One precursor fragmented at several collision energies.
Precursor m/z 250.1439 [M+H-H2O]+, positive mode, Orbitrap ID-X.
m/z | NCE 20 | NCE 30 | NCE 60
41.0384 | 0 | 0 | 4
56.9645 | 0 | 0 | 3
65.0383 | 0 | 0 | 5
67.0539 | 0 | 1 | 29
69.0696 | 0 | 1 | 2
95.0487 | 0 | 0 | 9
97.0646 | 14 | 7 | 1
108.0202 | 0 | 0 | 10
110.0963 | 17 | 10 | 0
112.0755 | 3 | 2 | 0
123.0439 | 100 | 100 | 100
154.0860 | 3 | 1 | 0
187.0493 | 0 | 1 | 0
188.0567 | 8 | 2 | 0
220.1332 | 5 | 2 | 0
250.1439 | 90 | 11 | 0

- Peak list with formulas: 123.0439 C7H7O2+, 110.0963 C7H12N+, 108.0202 C6H4O2+, 97.0646 C6H9O+, 67.0539 C5H7+
- What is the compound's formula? C14H21NO4
- Can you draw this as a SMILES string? CCc1occc1C(=O)N(C)CC1(O)CCOCC1
